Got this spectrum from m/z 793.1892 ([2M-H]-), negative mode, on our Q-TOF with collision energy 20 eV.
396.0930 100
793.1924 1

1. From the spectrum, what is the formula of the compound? C21H19NO5S
